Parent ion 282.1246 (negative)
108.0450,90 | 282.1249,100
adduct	[M-H]-
candidate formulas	C16H17N3O2 (-0.7 ppm), C11H18ClN7 (+2.3 ppm), C11H20F3N3S (-4.0 ppm); 22 CHNOPSFCl formulas within 10 ppm
formula	C16H17N3O2
smiles	Cc1cc(O)nc(C(=O)NCC2(c3ccncc3)CC2)c1
instrument	Bruker timsTOF Pro 2
collision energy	stepped 20/40/60 eV
ccs	180.5
